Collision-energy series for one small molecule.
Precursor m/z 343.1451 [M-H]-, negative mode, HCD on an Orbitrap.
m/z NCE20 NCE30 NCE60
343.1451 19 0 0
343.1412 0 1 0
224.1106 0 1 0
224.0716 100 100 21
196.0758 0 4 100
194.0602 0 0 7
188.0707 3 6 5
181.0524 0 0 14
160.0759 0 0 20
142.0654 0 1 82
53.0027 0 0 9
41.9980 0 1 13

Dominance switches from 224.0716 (C14H10NO2-) to 196.0758 (C13H10NO-) across the collision energy range.
Question: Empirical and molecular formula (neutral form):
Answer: C22H20N2O2
Question: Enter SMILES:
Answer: Cc1ccccc1N1CC(C(=O)Nc2ccc3ccccc3c2)CC1=O
Question: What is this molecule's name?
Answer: 1-(2-methylphenyl)-N-(2-naphthyl)-5-oxo-3-pyrrolidinecarboxamide
